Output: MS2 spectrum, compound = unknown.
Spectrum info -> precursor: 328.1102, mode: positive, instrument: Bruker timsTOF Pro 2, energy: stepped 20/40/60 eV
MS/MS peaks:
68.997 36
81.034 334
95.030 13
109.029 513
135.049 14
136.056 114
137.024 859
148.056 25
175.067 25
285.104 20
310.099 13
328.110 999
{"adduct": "[M+H]+", "formula": "C17H14FN3O3", "smiles": "Cc1c(NC(=O)c2cc(O)cc(O)c2)cnn1-c1ccccc1F"}
